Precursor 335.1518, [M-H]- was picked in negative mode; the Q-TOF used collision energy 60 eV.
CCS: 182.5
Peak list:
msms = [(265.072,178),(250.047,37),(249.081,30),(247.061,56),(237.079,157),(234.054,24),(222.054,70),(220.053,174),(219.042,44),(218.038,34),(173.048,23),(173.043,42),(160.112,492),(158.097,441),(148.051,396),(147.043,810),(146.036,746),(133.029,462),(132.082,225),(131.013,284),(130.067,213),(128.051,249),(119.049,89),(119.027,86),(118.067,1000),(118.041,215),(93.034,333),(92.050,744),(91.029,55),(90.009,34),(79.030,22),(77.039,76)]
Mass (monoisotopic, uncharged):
336.1586
Formula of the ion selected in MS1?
C19H19N4O2-
Major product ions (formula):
146.036 C7H4N3O-; 118.067 C8H8N-; 92.050 C6H6N-
Give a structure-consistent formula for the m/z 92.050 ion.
C6H6N-
Neutral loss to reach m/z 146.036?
C12H15NO
Write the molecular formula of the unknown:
C19H20N4O2
Total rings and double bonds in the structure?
12
What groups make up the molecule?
amide; phenol; benzene ring; pyridine; pyrazole
Predicted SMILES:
Cn1ncc2c(O)c(C(=O)N(CC3CCC3)c3ccccc3)cnc21
What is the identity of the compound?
N-(cyclobutylmethyl)-4-hydroxy-1-methyl-N-phenyl-1H-pyrazolo[3,4-b]pyridine-5-carboxamide
